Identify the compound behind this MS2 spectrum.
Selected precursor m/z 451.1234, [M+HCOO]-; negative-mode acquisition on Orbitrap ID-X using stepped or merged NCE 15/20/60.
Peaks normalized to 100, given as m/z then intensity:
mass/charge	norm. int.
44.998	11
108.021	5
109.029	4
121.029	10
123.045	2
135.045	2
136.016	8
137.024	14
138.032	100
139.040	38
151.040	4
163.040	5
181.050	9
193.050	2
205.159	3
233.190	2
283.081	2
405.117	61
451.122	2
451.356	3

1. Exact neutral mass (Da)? 406.1264
2. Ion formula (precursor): C21H23O11-
3. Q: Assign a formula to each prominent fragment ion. 405.117 C20H21O9-; 139.040 C7H7O3-; 138.032 C7H6O3-
4. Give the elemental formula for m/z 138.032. C7H6O3-
5. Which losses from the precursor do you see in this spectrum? CH2O2 (formic acid from the adduct) to 405.117
6. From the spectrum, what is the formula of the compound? C20H22O9
7. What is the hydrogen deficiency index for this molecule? 10
8. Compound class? Carbohydrates and carbohydrate conjugates
9. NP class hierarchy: Shikimates and Phenylpropanoids > Phenolic acids (C6-C1) > Simple phenolic acids
10. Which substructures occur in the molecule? ester, phenol, alcohol, glycoside, benzene ring
11. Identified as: Nigracin
12. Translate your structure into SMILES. C(=O)(OCC1OC(Oc2ccc(O)cc2CO)C(O)C(O)C1O)c1ccccc1
13. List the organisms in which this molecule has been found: Itoa orientalis
